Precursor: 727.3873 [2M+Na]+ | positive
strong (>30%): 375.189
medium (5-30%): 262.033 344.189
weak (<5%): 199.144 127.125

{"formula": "C18H28N2O5", "groups": "ester; amide; methoxy; piperidine", "smiles": "C1C(C(=O)N2C(C)CCC3OC(C(=O)OC)CC32)CCCN1C(C)=O", "instrument": "Bruker timsTOF Pro 2", "collision_energy": "60 eV", "ccs": "260.1"}
